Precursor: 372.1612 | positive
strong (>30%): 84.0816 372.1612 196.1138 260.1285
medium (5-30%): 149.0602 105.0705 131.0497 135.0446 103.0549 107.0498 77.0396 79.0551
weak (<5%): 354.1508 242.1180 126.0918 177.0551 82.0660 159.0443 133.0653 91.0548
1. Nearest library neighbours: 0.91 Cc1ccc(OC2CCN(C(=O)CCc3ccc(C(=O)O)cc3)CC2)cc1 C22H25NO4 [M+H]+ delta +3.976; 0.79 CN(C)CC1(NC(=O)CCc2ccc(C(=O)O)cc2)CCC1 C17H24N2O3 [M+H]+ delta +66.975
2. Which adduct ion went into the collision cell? [M+H]+
3. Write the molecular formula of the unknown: C21H22FNO4
4. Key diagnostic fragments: 84.0816 = tetrahydropyridinium (piperidine type)
5. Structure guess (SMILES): O=C(O)c1ccc(CCC(=O)N2CCC(Oc3ccc(F)cc3)CC2)cc1
6. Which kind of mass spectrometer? Bruker timsTOF Pro 2
7. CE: stepped 20/40/60 eV
8. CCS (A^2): 194.9
